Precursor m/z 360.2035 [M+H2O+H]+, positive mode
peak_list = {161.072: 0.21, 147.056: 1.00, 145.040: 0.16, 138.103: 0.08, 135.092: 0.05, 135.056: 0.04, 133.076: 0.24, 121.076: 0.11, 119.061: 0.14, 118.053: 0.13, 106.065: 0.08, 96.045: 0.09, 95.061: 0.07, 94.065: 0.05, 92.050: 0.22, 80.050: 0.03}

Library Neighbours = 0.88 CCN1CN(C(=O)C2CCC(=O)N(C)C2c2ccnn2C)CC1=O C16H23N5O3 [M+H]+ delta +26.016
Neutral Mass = 341.1852
Candidate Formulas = C9H25FN9O2P (+1.1 ppm), C18H23N5O2 (+1.4 ppm), C13H24ClN9 (+3.9 ppm), C11H28FN7S2 (+7.3 ppm), C18H28FNO2S (+9.3 ppm); 33 CHNOPSFCl formulas within 10 ppm
Formula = C18H23N5O2
Fragments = 161.072 C9H9N2O+; 147.056 C8H7N2O+; 133.076 C8H9N2+
Smiles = C1CN(C(=O)NC(C)c2ccccc2)CCN1c1nccc(OC)n1
Instrument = Bruker timsTOF Pro 2
Collision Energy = 60 eV
Ccs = 182.3
